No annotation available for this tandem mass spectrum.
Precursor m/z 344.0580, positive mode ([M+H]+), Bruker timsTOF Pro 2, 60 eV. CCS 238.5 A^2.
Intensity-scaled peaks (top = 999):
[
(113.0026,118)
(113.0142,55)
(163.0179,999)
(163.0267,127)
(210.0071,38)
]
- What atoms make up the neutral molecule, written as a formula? C12H13F4NO4S
- What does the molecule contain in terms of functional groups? ester; sulfonamide; benzene ring; trifluoromethyl; aryl fluoride
- Write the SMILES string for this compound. CCOC(=O)CN(C)S(=O)(=O)c1ccc(F)c(C(F)(F)F)c1
- Name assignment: ethyl 2-[N-methyl-4-fluoro-3-(trifluoromethyl)benzenesulfonamido]acetate
